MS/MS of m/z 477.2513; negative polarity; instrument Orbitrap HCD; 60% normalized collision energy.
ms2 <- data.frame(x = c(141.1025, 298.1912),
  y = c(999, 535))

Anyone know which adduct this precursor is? [M-H]-. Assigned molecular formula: C27H34N4O4. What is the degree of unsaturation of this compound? 13. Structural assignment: COC(=O)c1c(C)[nH]c(C(=O)N2CCC(CC(=O)NCCc3c[nH]c4ccc(C)cc34)CC2)c1C.
